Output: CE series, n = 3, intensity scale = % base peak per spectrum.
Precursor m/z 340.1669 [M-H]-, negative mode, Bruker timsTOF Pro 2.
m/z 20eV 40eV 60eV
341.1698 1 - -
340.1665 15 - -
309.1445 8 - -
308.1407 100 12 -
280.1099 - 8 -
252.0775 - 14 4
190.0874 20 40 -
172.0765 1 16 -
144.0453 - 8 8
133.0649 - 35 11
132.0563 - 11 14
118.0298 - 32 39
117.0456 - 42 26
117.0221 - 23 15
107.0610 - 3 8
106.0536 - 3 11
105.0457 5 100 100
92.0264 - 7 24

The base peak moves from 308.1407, C18H18N3O2-, at the lowest energy to 105.0457, C6H5N2-, at the highest.
Fragment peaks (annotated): 308.1407 C18H18N3O2-, 252.0775 C14H10N3O2-, 190.0874 C11H12NO2-, 172.0765 C11H10NO-, 133.0649 C9H9O-, 132.0563 C7H6N3-, 118.0298 C7H4NO-, 117.0456 C7H5N2-. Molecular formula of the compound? C19H23N3O3. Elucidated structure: COC1CC(c2ncc[nH]2)N(C(=O)c2ccc(OC3CCC3)cc2)C1.
